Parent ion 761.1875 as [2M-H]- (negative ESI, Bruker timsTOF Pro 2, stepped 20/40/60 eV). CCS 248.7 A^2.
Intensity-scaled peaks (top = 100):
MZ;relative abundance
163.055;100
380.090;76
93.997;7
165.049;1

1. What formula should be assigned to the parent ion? C28H35F6N6O8S2-
2. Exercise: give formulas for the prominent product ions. 380.090 C14H17F3N3O4S-, 163.055 C5H11N2O2S-, 93.997 CH4NO2S-
3. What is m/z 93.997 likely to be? CH4NO2S-
4. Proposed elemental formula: C14H18F3N3O4S
5. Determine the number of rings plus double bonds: 6
6. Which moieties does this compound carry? sulfonamide; urea; benzene ring; pyrrolidine; trifluoromethyl
7. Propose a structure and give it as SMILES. CNS(=O)(=O)C1CCN(C(=O)NCc2ccc(OC(F)(F)F)cc2)C1
8. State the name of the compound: 3-(methylsulfamoyl)-N-{[4-(trifluoromethoxy)phenyl]methyl}pyrrolidine-1-carboxamide
